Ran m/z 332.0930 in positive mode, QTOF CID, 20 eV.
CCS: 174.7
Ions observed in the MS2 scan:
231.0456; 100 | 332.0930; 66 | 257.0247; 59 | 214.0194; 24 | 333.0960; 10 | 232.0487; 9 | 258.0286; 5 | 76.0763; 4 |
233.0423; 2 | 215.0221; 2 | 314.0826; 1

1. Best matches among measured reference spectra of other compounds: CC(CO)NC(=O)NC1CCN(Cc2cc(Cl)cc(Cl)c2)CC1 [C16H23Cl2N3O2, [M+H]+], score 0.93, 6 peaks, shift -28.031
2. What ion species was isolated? [M+H]+
3. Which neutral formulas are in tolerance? C14H19Cl2N3O2 (+0.9 ppm), C12H15ClFN5O3 (+3.0 ppm), C10H11F2N7O4 (+5.0 ppm), C15H13F4NO3 (+7.8 ppm); 73 CHNOPSFCl formulas within 10 ppm
4. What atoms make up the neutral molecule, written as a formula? C14H19Cl2N3O2
5. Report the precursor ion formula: C14H20Cl2N3O2+
6. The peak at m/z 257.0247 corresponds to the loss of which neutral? C3H9NO
7. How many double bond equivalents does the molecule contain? 6
8. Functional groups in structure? alcohol; aniline nitrogen; urea; benzene ring; pyrrolidine; aryl chloride
9. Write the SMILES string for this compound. c1(N2CCC(NC(=O)NCC(C)O)C2)ccc(Cl)cc1Cl
10. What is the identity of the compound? 1-[1-(2,4-dichlorophenyl)pyrrolidin-3-yl]-3-[(2R)-2-hydroxypropyl]urea
